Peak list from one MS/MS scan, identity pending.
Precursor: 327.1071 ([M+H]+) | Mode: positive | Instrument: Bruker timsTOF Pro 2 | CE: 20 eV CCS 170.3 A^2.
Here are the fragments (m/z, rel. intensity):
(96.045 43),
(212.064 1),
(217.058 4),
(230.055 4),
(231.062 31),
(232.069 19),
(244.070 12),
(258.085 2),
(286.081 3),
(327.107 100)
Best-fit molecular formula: C14H13F3N4O2. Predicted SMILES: c1c(C)noc1Cn1c(=O)c2c(C(F)(F)F)cc(C)nc2n1C.
